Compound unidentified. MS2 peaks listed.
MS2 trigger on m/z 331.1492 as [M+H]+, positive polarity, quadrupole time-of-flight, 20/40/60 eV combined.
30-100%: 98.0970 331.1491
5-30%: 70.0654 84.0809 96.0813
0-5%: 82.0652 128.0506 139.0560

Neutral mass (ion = [M+H]+): 331.1492 - 1.0073 = 330.1419 Da.
There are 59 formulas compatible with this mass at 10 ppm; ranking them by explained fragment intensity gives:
C13H17F3N6O +1.0 ppm, 100%
C15H23FN2O3S +1.8 ppm, 100%
C16H16F2N6 +4.5 ppm, 100%
C15H18N6O3 -6.4 ppm, 100%
C15H23FN2O3S and C16H16F2N6 explain the fragments about equally well. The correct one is C15H23FN2O3S (+1.8 ppm, RDBE 5).
So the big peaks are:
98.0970 C6H12N+, loss of C9H12FNO3S
96.0813 C6H10N+, loss of C9H14FNO3S
84.0809 C5H10N+, loss of C10H14FNO3S; tetrahydropyridinium (piperidine type)
70.0654 C4H8N+, loss of C11H16FNO3S
Compound: O=S(=O)(c1ccc(OC)c(F)c1C)N(C)C1CCCN(C)C1; Formula: C15H23FN2O3S
